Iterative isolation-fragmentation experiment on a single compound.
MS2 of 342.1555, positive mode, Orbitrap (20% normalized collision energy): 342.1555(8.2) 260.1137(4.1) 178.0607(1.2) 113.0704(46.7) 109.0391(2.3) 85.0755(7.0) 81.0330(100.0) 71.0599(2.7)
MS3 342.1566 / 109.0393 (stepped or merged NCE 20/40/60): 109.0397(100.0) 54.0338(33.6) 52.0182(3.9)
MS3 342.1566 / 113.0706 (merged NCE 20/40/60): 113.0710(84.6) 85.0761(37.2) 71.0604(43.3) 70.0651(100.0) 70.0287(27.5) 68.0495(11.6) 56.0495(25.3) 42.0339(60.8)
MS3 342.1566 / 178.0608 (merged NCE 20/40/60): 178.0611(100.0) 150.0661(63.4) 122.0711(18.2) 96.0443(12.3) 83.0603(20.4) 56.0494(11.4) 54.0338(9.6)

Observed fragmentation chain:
C17H20N5O3+, minus C12H15N3O2 gives C5H5N2O+
C17H20N5O3+, minus C12H11N3O2 gives C5H9N2O+
C17H20N5O3+, minus C9H12N2O gives C8H8N3O2+
ADDUCT	[M+H]+
FORMULA	C17H19N5O3
SMILES	Cn1ccc(-c2cc(C(=O)N3CCN(Cc4ccco4)CC3)no2)n1
